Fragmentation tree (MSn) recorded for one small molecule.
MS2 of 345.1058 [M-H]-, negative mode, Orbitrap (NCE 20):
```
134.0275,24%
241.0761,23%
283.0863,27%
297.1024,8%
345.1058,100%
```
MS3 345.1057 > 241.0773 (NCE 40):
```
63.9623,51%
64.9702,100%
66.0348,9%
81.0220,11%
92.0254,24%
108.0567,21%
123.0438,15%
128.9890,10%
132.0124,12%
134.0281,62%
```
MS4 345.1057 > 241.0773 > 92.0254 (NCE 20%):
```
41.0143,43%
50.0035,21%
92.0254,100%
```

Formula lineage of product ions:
C13H21N4O3S2- -(C4H8OS)-> C9H13N4O2S- -(C5H11NO2S)-> C4H2N3-
1. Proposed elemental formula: C13H22N4O3S2
2. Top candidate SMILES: CSCC(C)(O)CNc1ccc(S(=O)(=O)NCC2CC2)nn1
3. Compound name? N-(cyclopropylmethyl)-6-{[2-hydroxy-2-methyl-3-(methylsulfanyl)propyl]amino}pyridazine-3-sulfonamide
